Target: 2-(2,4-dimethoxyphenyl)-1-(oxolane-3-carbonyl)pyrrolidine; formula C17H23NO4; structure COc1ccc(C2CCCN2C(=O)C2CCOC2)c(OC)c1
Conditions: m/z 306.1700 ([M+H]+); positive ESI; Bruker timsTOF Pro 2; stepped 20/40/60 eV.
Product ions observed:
m/z:70.066 | rel:37.9 | ann:C4H8N+; m/z:91.055 | rel:6.6 | ann:C7H7+; m/z:99.044 | rel:4.7 | ann:C5H7O2+; m/z:121.065 | rel:15.7 | ann:C8H9O+; m/z:133.065 | rel:5.2 | ann:C9H9O+; m/z:137.060 | rel:6.9 | ann:C8H9O2+; m/z:145.065 | rel:6.4 | ann:C10H9O+; m/z:151.076 | rel:9.0 | ann:C9H11O2+; m/z:159.081 | rel:5.8 | ann:C11H11O+; m/z:160.089 | rel:11.5 | ann:C11H12O+; m/z:161.060 | rel:13.1 | ann:C10H9O2+; m/z:168.103 | rel:26.6 | ann:C9H14NO2+; m/z:176.084 | rel:13.2 | ann:C11H12O2+; m/z:191.107 | rel:100.0 | ann:C12H15O2+; m/z:208.134 | rel:13.7 | ann:C12H18NO2+; m/z:306.171 | rel:25.4 | ann:C17H24NO4+
